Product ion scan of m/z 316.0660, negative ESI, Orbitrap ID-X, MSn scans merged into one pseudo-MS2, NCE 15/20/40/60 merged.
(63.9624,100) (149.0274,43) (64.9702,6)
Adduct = [M-H]-
Neutral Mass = 317.0733
Formula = C13H16FNO5S
Precursor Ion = C13H15FNO5S-
Fragments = 149.0274 C5H9O3S-; 64.9702 HO2S-; 63.9624 O2S-
Rdbe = 6
Smiles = O=C(O)C(NS(=O)(=O)CC1CCOC1)c1ccccc1F
